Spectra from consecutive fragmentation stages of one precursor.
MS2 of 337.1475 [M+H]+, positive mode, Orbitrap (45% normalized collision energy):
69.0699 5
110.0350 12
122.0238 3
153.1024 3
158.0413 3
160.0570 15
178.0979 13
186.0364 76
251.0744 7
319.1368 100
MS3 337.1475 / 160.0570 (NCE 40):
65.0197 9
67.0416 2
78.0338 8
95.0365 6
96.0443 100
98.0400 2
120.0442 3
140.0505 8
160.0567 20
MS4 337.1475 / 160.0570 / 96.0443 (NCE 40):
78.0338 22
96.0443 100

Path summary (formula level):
C16H19F2N4O2+, minus C9H11N3O gives C7H8F2NO+, minus C2H2F2 gives C5H6NO+
Formula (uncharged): C16H18F2N4O2. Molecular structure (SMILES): FC(F)COc1ccc(C(=O)Nc2cc(C3CCCC3)[nH]n2)cn1.
